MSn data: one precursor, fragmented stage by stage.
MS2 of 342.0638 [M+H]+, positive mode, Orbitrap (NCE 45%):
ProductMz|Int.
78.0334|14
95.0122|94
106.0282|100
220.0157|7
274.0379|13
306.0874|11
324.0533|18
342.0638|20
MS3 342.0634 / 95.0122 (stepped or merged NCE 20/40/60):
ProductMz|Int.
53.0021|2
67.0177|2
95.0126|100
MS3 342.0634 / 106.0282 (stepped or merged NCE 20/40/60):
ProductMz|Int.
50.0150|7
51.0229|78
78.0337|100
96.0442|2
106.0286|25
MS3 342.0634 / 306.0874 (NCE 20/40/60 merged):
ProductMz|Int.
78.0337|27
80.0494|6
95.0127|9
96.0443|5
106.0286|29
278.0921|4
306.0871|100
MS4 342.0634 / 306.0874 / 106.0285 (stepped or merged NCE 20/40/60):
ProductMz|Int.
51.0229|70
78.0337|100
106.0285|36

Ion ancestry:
C17H13ClN3O3+, minus C12H10ClN3O gives C5H3O2+
C17H13ClN3O3+, minus C11H9ClN2O2 gives C6H4NO+
C17H13ClN3O3+, minus ClH gives C17H12N3O3+, minus C11H8N2O2 gives C6H4NO+
1. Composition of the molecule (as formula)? C17H12ClN3O3
2. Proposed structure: O=C(Nc1ccc(NC(=O)c2ccco2)c(Cl)c1)c1cccnc1
